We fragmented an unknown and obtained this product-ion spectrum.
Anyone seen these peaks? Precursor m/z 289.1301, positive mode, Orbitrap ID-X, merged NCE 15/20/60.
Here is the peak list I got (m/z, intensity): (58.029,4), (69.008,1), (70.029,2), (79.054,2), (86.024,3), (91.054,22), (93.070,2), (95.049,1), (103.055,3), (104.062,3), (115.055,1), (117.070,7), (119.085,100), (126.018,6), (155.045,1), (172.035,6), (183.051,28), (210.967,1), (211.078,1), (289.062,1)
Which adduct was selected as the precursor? [M+H]+
Monoisotopic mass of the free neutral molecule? 288.1222
The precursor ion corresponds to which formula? C14H17N4O3+
MS2 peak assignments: 183.051 C6H7N4O3+; 119.085 C9H11+; 91.054 C7H7+
Any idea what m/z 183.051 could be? C6H7N4O3+
Which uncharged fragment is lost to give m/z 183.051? C8H10
List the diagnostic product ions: 91.054 = benzyl/tropylium
Top-ranked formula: C14H16N4O3
What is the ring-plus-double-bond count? 9
Functional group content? carboxylic acid, amide, benzene ring
Structure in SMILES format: Cc1cccc(C)c1CNC(=O)c1cn(CC(=O)O)nn1
